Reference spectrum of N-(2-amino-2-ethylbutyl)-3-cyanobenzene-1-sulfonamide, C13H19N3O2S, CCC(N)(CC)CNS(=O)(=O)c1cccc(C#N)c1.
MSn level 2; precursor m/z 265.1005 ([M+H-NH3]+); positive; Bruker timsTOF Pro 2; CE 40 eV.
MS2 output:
HIGH [over 30%]: 102.0336 [C7H4N+]. MID [5 to 30%]: 130.0398. LOW [up to 5%]: 75.0215 [C6H3+] 76.0183.
